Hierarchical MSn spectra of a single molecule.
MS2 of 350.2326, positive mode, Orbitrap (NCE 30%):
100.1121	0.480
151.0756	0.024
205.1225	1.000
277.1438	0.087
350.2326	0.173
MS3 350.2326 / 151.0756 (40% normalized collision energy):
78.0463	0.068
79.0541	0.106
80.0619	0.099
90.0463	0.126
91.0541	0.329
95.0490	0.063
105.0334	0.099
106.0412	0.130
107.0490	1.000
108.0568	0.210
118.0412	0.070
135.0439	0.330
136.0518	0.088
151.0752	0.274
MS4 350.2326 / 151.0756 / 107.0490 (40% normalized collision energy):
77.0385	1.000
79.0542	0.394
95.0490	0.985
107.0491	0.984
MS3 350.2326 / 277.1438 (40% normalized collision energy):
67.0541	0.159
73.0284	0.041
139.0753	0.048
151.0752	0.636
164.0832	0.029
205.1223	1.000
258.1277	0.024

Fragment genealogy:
C20H32NO4+, minus C11H21NO2 gives C9H11O2+, minus C2H4O gives C7H7O+
C20H32NO4+, minus C4H11N gives C16H21O4+
Anyone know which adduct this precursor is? [M+H]+
Formula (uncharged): C20H31NO4
Inferred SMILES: CCN(CC)CCOC(=O)C1(c2ccc(OC)c(OC)c2)CCCC1
